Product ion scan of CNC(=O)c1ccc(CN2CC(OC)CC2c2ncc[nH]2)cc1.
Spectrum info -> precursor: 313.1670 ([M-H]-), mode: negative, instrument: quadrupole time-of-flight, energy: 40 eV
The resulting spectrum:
large [above 30% of base peak]: [201.104 [C12H13N2O-] 134.062 [C8H8NO-] 199.089 [C12H11N2O-] 80.038 [C4H4N2-] 119.063 [C7H7N2-] 93.047 [C5H5N2-] 117.045 [C7H5N2-]]
medium [5-30%]: [133.065 [C9H9O-] 116.050 [C8H6N-] 175.088 [C10H11N2O-] 174.090 148.077 [C9H10NO-]]
